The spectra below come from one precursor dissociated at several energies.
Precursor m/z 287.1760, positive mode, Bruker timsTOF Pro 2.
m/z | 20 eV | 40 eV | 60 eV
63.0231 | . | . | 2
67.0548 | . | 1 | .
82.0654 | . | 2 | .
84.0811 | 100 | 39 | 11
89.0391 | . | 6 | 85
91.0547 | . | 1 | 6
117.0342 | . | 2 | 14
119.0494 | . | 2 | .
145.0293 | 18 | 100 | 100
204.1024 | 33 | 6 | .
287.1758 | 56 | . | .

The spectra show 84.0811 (C5H10N+) as the strongest signal at low energy, with 145.0293 (C9H5O2+) taking its place at high energy.
ADDUCT	[M+H]+
FRAGMENTS	204.1024 C12H14NO2+; 145.0293 C9H5O2+; 117.0342 C8H5O+; 89.0391 C7H5+; 84.0811 C5H10N+
FORMULA	C17H22N2O2
SMILES	CCCN(C(=O)c1coc2ccccc12)C1CCNCC1
NAME	N-(piperidin-4-yl)-N-propyl-1-benzofuran-3-carboxamide
